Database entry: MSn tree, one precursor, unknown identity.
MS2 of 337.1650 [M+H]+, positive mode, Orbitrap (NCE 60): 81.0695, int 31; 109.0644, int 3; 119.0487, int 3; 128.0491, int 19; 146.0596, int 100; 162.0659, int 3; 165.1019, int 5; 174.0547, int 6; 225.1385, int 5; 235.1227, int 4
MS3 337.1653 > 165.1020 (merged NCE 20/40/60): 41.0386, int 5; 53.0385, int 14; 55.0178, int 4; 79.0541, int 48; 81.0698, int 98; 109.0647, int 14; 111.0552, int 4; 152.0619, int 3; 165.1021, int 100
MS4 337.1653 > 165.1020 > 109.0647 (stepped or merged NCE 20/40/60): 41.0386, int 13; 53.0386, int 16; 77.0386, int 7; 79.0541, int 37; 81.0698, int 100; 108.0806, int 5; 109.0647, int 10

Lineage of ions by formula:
C19H21N4O2+ -(C10H8N2O)-> C9H13N2O+ -(C2H4N2)-> C7H9O+
Question: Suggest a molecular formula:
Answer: C19H20N4O2
Question: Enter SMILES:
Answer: Cc1noc(C2(NC(=O)c3ccc4ccccc4n3)CCCCC2)n1
Question: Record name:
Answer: N-[1-(3-methyl-1,2,4-oxadiazol-5-yl)cyclohexyl]quinoline-2-carboxamide
